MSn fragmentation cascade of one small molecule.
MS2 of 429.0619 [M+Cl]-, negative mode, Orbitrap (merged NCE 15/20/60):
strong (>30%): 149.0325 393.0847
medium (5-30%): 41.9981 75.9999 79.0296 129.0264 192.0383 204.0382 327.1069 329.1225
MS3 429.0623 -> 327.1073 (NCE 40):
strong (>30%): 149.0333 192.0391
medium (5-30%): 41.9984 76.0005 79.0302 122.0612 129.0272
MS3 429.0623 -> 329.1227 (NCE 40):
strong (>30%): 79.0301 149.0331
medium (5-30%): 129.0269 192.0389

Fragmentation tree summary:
C14H17ClF3N4O4S- -(ClH3O2S)-> C14H14F3N4O2-
C14H17ClF3N4O4S- -(ClHO2S)-> C14H16F3N4O2-
- Candidate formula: C14H17F3N4O4S
- Annotated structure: CNC(=O)C1CCS(=O)(=O)C12CN(C(=O)c1n[nH]c(C(F)(F)F)c1C)C2
